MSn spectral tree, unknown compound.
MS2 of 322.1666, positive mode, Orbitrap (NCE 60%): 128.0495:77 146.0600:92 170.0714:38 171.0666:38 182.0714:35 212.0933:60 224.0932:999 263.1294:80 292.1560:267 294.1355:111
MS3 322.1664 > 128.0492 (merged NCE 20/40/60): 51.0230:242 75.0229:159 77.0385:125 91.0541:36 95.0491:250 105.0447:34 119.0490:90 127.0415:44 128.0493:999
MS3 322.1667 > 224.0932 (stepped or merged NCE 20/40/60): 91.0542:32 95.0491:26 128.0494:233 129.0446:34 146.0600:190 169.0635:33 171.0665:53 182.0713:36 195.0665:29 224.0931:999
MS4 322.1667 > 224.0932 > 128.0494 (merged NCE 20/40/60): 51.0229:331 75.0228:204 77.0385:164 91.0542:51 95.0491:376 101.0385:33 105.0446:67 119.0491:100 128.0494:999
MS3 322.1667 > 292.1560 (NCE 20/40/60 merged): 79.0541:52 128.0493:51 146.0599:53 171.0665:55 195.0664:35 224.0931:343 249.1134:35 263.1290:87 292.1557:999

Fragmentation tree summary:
C18H20N5O+ -(C6H10O)-> C12H10N5+
C18H20N5O+ -(CH2O)-> C17H18N5+
1. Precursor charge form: [M+H]+
2. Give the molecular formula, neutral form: C18H19N5O
3. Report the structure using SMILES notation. N1(c2cc(-c3ccccc3)nc3ncnn23)CCC2(CCO2)CC1
4. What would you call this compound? 7-{5-phenyl-[1,2,4]triazolo[1,5-a]pyrimidin-7-yl}-1-oxa-7-azaspiro[3.5]nonane
